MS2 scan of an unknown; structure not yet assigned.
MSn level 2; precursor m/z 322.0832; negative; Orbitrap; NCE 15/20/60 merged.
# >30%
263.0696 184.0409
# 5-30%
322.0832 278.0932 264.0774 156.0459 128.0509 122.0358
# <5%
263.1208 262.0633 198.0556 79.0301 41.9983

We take [M-H]-, so the intact neutral weighs 322.0832 + 1.0073 = 323.0905 Da.
Mass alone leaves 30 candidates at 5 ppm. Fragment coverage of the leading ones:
C17H13N3O4 -0.4 ppm, 100%
C12H14ClN7O2 +2.2 ppm, 100%
C10H13N9O2S -2.5 ppm, 100%
Tied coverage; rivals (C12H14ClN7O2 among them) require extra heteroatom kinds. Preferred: C17H13N3O4, -0.4 ppm, RDBE 13.
The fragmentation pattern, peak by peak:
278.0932 C16H12N3O2-, loss of carbon dioxide (CO2)
264.0774 C15H10N3O2-, loss of C2H2O2
184.0409 C11H6NO2-, loss of C6H6N2O2
156.0459 C10H6NO-, loss of C7H6N2O3
128.0509 C9H6N-, loss of C8H6N2O4
Pieces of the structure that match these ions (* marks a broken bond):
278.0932 *COc1ccc(NC(=O)c2ccnnc2)c2ccccc12
264.0774 *Oc1ccc(NC(=O)c2ccnnc2)c2ccccc12
184.0409 *Oc1ccc(NC(*)=O)c2ccccc12
156.0459 *Nc1ccc(O*)c2ccccc12
Annotation: O=C(O)COc1ccc(NC(=O)c2ccnnc2)c2ccccc12, C17H13N3O4
